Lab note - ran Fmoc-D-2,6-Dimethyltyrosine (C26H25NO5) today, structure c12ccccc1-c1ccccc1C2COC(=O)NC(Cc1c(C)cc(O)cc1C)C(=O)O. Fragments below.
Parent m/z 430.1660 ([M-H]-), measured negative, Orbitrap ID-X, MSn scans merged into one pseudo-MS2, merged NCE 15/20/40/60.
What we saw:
m/z 41.9983:0.11 / 72.0090:0.35 / 74.0247:0.07 / 98.9961:0.04 / 106.0426:0.03 / 120.0582:0.03 / 121.0659:0.60 / 135.0815:0.24 / 147.0815:0.66 / 191.0713:0.47 / 208.0976:1.00 / 234.0765:0.69
